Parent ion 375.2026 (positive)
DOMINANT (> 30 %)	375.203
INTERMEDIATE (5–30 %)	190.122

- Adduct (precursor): [M+H]+
- Formula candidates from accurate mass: C19H26N4O4 (-0.2 ppm), C17H28F2N4OS (+0.4 ppm), C11H28ClFN8O3 (-1.0 ppm), C19H34O3S2 (+1.0 ppm), C16H30ClF3N2O2 (+1.4 ppm); 34 CHNOPSFCl formulas within 5 ppm
- Formula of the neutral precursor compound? C19H26N4O4
- Which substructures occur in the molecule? amide; imide; methoxy; aniline nitrogen; urea; benzene ring; piperidine
- Deduced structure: N1C(=O)N(CC(=O)NC2CCN(c3ccccc3OC)CC2)C(=O)C1(C)C
- MS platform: Orbitrap ID-X
- Collision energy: NCE 20%
